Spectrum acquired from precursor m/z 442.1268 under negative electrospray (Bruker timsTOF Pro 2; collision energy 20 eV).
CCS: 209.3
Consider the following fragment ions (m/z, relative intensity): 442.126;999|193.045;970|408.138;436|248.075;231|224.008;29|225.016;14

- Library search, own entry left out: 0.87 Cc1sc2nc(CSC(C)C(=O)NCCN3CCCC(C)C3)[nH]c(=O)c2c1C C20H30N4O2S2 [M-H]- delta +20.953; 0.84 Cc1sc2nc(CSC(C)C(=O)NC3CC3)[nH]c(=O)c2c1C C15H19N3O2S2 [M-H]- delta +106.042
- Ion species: [M-H]-
- Which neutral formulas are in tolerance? C22H25N3O3S2 (+0.8 ppm), C13H23ClFN7O7 (+2.1 ppm), C15H23F2N3O10 (-2.4 ppm), C12H26N7O7PS (-2.5 ppm), C16H27F2N3O5S2 (-4.4 ppm); 233 CHNOPSFCl formulas within 10 ppm
- What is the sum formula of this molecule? C22H25N3O3S2
- Going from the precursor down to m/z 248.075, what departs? C9H10N2OS
- Please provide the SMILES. Cc1sc2nc(CSC(C)C(=O)NC3(CO)Cc4ccccc4C3)[nH]c(=O)c2c1C
